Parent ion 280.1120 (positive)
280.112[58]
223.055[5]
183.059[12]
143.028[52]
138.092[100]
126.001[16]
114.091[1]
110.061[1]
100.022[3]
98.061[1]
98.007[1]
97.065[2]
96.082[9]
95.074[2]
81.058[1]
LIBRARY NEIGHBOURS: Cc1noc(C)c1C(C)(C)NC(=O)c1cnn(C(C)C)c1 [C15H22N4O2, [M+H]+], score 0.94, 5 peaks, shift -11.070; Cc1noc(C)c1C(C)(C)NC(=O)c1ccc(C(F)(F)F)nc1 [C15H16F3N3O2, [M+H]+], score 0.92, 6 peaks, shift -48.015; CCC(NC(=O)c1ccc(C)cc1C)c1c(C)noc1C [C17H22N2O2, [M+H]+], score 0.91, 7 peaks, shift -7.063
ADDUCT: [M+H]+
NEUTRAL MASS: 279.1041
FORMULA: C13H17N3O2S
GROUPS: amide; thiazole
SMILES: O=C(NC(CC)c1c(C)noc1C)c1cnc(C)s1
INSTRUMENT: Bruker timsTOF Pro 2
COLLISION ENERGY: 20 eV
CCS: 167.9
